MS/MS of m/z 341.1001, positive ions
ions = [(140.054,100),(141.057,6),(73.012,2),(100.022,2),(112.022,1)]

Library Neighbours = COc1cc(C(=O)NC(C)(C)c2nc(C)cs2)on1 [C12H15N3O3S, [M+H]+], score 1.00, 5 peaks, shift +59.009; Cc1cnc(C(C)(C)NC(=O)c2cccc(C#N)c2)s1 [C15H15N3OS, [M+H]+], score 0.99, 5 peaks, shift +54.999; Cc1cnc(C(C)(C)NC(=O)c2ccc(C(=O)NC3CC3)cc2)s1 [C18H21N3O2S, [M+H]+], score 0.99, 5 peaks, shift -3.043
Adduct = [M+H]+
Formula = C15H20N2O3S2
Precursor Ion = C15H21N2O3S2+
Smiles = COc1ccc(C)cc1S(=O)(=O)NC(C)(C)c1nc(C)cs1
Instrument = Bruker timsTOF Pro 2
Collision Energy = 40 eV
